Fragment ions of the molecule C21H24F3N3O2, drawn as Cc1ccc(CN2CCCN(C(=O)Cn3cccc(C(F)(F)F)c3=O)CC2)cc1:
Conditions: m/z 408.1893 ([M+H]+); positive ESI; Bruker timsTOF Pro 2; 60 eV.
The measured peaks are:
m/z,intensidad,asignación
77.0385,105,C6H5+
79.0542,117,C6H7+
103.0546,84,C8H7+
105.0704,1000,C8H9+
148.0375,63,C6H5F3N+
176.0318,49,C7H5F3NO+
Ion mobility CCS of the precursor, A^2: 186.4
